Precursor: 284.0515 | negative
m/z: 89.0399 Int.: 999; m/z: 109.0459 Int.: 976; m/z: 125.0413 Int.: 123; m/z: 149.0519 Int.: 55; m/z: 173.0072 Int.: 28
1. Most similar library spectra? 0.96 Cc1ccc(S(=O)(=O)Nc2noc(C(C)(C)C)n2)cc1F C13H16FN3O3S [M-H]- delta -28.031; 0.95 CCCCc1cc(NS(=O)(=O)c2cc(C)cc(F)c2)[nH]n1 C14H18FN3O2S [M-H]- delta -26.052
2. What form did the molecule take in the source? [M-H]-
3. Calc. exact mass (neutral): 285.0583
4. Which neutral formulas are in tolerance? C11H12FN3O3S (+1.5 ppm), C10H14ClF2NO4 (+2.9 ppm), C12H5F2N7 (+4.7 ppm); 41 CHNOPSFCl formulas within 10 ppm
5. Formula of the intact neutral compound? C11H12FN3O3S
6. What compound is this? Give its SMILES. CCc1nc(NS(=O)(=O)c2cc(C)cc(F)c2)no1
7. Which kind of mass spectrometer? Bruker timsTOF Pro 2
8. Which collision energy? 60 eV
9. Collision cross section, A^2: 162.5
